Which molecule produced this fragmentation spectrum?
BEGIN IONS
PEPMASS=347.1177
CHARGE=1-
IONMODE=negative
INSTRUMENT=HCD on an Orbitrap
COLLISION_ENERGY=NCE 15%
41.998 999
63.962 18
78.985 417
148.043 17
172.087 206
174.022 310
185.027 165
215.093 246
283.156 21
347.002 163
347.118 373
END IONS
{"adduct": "[M-H]-", "neutral_mass": "348.1256", "precursor_ion": "C16H19N4O3S-", "fragments": "174.022 C6H8NO3S-, 78.985 CH3O2S-, 41.998 CNO-", "diagnostic_ions": "41.998 = cyanate", "formula": "C16H20N4O3S", "rdbe": "9", "groups": "sulfone; urea; benzene ring; pyrazole", "smiles": "c1ccccc1-n1nc(NC(=O)NC2(C)CCS(=O)(=O)C2)cc1C"}
